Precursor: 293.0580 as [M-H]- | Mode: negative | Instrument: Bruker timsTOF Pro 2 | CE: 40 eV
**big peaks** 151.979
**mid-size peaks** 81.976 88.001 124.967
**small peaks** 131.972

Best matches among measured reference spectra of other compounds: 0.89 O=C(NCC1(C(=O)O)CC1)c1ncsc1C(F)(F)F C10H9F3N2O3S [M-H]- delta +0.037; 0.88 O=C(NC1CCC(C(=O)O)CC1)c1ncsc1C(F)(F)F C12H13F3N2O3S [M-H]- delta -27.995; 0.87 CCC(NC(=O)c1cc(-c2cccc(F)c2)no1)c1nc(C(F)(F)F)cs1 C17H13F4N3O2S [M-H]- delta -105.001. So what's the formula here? C11H13F3N2O2S. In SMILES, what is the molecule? O=C(NCC1(O)CCCC1)c1ncsc1C(F)(F)F. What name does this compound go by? N-[(1-hydroxycyclopentyl)methyl]-5-(trifluoromethyl)-1,3-thiazole-4-carboxamide.
